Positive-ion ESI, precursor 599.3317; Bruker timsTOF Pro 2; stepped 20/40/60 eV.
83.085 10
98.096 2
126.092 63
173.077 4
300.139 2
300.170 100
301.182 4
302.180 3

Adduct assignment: [2M+H]+
Molecular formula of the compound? C17H21N3O2
Peak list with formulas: 300.170 C17H22N3O2+; 126.092 C7H12NO+; 83.085 C6H11+
Proposed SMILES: C1CC(C)CCN1C(=O)c1nc(-c2ccc(CC)cc2)no1
